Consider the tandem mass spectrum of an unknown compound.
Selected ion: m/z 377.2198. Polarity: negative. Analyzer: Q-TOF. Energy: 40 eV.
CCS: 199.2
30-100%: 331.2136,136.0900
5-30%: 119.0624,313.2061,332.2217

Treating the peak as [M+HCOO]- leaves a neutral of 377.2198 - 44.9982 = 332.2216 Da.
Mass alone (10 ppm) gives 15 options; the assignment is C18H28N4O2, error +1.1 ppm, RDBE 7.
Interpreting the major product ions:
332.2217 C18H28N4O2-, loss of CHO2
331.2136 C18H27N4O2-, loss of formic acid from the adduct (CH2O2)
313.2061 C18H25N4O-, loss of CH4O3
119.0624 C7H7N2-, loss of C12H22N2O4
Fragment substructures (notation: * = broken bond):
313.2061 *CCC1(CC*)CCC(NC(=O)NC2CCc3[nH]ncc3C2)CC1
119.0624 *C1CCc2[nH]ncc2C1
Verdict: O=C(NC1CCC2(CCOCC2)CC1)NC1CCc2[nH]ncc2C1 (formula C18H28N4O2).
Note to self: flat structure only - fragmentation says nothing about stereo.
